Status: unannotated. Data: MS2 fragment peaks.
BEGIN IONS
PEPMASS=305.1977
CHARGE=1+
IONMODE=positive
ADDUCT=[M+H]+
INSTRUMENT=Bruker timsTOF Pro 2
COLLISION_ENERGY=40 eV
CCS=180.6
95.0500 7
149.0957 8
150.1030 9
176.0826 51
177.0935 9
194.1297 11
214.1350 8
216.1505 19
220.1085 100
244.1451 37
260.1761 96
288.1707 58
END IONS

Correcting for [M+H]+, the parent compound comes out at 305.1977 - 1.0073 = 304.1904 Da.
My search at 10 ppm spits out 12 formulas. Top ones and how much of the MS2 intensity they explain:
C16H24N4O2 +1.6 ppm, 100%
C14H29N2O3P -3.8 ppm, 96%
C15H29ClN2O2 -4.4 ppm, 92%
We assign C16H24N4O2, which fits the MS/MS peaks best (+1.6 ppm; RDBE = 7).
The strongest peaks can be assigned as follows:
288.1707 C16H22N3O2+, loss of ammonia (H3N)
260.1761 C15H22N3O+, loss of formamide (or NH3 + CO) (CH3NO)
244.1451 C14H18N3O+, loss of C2H7NO
220.1085 C11H14N3O2+, loss of C5H11N
216.1505 C13H18N3+, loss of C3H7NO2
194.1297 C10H16N3O+, loss of C6H9NO
176.0826 C9H10N3O+, loss of C7H15NO
Taken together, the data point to 1-amino-N-[2-methyl-6-(morpholin-4-yl)pyridin-3-yl]cyclopentane-1-carboxamide (C16H24N4O2; Cc1nc(N2CCOCC2)ccc1NC(=O)C1(N)CCCC1).
